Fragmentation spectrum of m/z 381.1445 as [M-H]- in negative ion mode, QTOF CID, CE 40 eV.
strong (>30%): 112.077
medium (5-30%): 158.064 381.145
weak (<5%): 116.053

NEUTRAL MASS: 382.1515
CANDIDATE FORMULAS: C22H23FN2OS (+0.7 ppm), C13H23F5N2O5 (-2.5 ppm), C9H25F3N8OS2 (-7.1 ppm); 110 CHNOPSFCl formulas within 10 ppm
FORMULA: C22H23FN2OS
SMILES: O=C(CCc1c(-c2ccccc2)[nH]c2ccc(F)cc12)NC1CCSCC1
